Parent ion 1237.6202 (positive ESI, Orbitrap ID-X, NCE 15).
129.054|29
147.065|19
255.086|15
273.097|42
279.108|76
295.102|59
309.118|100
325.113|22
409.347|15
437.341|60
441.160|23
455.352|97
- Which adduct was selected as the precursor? [M+H]+
- MONOISOTOPIC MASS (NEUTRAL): 1236.6139
- Give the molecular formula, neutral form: C59H96O27
- Exercise: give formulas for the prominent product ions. 441.160 C17H29O13+; 325.113 C12H21O10+; 309.118 C12H21O9+; 295.102 C11H19O9+; 279.108 C11H19O8+; 273.097 C12H17O7+; 147.065 C6H11O4+; 129.054 C6H9O3+
- Annotated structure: CC1OC(OCC2OC(OCC3OC(OC(=O)C45CCC(C)(C)CC4C4=CCC6C7(C)CCC(OC8OCC(O)C(O)C8OC8OC(CO)C(O)C(O)C8O)C(C)(CO)C7CCC6(C)C4(C)CC5)C(O)C(O)C3O)C(O)C(O)C2O)C(O)C(O)C1O
- Identify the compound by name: Cauloside F
- Top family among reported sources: Ranunculaceae
